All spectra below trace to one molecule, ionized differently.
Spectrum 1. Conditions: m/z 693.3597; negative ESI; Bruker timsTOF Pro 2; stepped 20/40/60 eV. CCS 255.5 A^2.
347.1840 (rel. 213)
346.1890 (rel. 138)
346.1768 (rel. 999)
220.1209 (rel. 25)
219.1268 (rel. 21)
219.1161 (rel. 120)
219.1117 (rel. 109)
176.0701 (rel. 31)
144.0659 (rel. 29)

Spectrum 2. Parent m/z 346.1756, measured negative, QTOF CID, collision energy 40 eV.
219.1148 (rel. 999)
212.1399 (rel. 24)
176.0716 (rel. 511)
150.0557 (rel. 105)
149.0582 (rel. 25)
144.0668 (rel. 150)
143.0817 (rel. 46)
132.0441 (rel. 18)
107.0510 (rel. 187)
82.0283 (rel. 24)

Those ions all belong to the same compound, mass 347.1835 from 693.3597 as [2M-H]-, 347.1829 from 346.1756 as [M-H]-.
1. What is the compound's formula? C18H25N3O4
2. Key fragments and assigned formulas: from the [M-H]- precursor, 219.1148 C12H15N2O2-; 176.0716 C10H10NO2-; 150.0557 C8H8NO2-; 143.0817 C6H11N2O2-; 107.0510 C7H7O-
3. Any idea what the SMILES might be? Cc1ccc(C(=O)N2CCN(C(=O)CN3CCOCC3)CC2)c(O)c1
4. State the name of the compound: 1-[4-(2-hydroxy-4-methylbenzoyl)piperazin-1-yl]-2-(morpholin-4-yl)ethan-1-one
